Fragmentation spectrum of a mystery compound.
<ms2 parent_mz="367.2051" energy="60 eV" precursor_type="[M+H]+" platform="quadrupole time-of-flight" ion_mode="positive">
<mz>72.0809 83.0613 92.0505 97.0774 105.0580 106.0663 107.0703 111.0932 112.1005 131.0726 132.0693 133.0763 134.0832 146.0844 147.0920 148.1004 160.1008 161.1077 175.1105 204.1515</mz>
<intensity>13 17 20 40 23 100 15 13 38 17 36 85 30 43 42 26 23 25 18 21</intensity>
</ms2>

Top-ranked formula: C20H23FN6
What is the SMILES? CCN1CCN(c2ccc(CNc3ncnc4c(F)cccc34)cn2)CC1
Proper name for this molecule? N-{[6-(4-ethylpiperazin-1-yl)pyridin-3-yl]methyl}-8-fluoroquinazolin-4-amine
